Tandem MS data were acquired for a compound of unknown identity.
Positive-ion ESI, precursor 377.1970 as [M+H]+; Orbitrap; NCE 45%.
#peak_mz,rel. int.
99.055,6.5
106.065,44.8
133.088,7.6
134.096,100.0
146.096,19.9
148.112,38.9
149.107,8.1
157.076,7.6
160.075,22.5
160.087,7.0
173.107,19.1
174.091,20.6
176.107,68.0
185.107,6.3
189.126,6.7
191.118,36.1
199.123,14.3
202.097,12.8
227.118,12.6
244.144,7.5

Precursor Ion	C22H25N4O2+
Fragments	202.097 C11H12N3O+, 199.123 C13H15N2+, 173.107 C11H13N2+, 160.075 C10H10NO+, 148.112 C10H14N+, 146.096 C10H12N+, 134.096 C9H12N+, 106.065 C7H8N+
Formula	C22H24N4O2
Rdbe	13
Smiles	CN(C)c1cccc(CCc2nc(C3CC(=O)N(c4ccccc4)C3)no2)c1
